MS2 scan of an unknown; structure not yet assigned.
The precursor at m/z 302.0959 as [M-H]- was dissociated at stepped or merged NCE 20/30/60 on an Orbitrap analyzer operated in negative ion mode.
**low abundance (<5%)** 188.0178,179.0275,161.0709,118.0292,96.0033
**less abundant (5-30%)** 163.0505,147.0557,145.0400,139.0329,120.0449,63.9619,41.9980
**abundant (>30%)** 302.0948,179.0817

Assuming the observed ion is [M-H]-, M is 302.0959 + 1.0073 = 303.1032 Da.
Entry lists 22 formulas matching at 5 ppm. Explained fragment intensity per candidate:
C12H15F2N3O4 +0.4 ppm, 90%
C7H16ClF2N7O2 +3.2 ppm, 81%
C15H17N3O2S -3.2 ppm, 99%
C15H14FN3O3 +4.1 ppm, 90%
C8H22N3O5PS +4.6 ppm, 65%
Given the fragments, C15H17N3O2S is the most plausible formula (-3.2 ppm; RDBE 9).
Proposed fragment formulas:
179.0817 C9H11N2O2-, loss of C6H5NS
163.0505 C8H7N2O2-, loss of C7H9NS
147.0557 C8H7N2O-, loss of C7H9NOS
120.0449 C7H6NO-, loss of C8H10N2OS
41.9980 CNO-, loss of C14H16N2OS; cyanate
Formula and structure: C15H17N3O2S; COc1ccccc1NCC(=O)NN=Cc1sccc1C
